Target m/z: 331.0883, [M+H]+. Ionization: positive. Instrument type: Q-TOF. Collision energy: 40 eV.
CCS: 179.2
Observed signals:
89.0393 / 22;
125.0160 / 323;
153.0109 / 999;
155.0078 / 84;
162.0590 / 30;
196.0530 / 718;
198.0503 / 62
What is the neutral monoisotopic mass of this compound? 330.0805. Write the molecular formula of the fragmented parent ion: C14H20ClN2O3S+. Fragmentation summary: 196.0530 C10H11ClNO+; 153.0109 C8H6ClO+; 125.0160 C7H6Cl+. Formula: C14H19ClN2O3S. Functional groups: amide, tertiary amine, benzene ring, aryl chloride. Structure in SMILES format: c1ccc(Cl)c(C)c1C(=O)NCCN1CCS(=O)(=O)CC1.
